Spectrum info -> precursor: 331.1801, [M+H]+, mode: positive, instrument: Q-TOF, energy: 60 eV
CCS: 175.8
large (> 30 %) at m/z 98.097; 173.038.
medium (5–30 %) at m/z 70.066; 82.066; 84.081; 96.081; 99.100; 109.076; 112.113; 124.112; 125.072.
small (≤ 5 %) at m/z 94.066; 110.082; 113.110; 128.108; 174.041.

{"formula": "C14H26N4O3S", "smiles": "Cc1nn(C)c(C)c1S(=O)(=O)NCC(O)CN1CCCCC1"}
